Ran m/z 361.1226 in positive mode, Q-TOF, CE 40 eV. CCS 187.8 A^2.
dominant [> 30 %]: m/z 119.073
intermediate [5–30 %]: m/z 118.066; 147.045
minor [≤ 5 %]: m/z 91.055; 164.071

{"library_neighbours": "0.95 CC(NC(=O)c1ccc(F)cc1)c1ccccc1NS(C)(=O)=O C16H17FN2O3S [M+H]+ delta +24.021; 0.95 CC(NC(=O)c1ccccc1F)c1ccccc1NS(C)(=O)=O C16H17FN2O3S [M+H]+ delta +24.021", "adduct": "[M+H]+", "neutral_mass": "360.1144", "formula": "C18H20N2O4S", "fragments": "164.071 C9H10NO2+, 147.045 C9H7O2+, 119.073 C8H9N+, 118.066 C8H8N+, 91.055 C7H7+", "smiles": "CC(NC(=O)c1ccc2c(c1)COC2)c1ccccc1NS(C)(=O)=O"}
